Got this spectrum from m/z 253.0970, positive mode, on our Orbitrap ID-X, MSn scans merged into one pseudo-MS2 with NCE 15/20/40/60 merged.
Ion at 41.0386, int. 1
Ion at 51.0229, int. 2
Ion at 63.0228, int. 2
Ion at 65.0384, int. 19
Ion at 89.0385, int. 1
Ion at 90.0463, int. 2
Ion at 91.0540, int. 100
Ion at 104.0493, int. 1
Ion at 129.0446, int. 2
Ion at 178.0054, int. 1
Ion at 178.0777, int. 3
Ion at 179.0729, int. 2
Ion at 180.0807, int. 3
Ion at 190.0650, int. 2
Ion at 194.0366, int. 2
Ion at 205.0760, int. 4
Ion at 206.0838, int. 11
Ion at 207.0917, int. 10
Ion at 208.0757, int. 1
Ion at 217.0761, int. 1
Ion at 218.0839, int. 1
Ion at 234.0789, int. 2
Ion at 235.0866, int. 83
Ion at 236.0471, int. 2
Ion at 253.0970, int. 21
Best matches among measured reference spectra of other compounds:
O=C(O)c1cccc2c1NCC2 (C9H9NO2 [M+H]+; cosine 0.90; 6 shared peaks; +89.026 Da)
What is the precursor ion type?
[M+H]+
What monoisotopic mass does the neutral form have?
252.0899
Which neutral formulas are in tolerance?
C15H12N2O2 (-0.6 ppm), C6H14FN6O2P (-1.1 ppm), C12H16ClF3 (+1.8 ppm), C7H16N4O4S (+2.0 ppm); 11 CHNOPSFCl formulas within 5 ppm
Determine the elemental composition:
C15H12N2O2
Characteristic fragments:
91.0540 = benzyl/tropylium
Number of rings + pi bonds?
11
Structure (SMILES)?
O=C(O)c1nn(Cc2ccccc2)c2ccccc12
